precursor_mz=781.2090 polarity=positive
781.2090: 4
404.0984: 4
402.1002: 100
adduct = [2M+Na]+
formula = C19H17N5O2S
instrument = Bruker timsTOF Pro 2
collision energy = 20 eV
ccs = 261.1
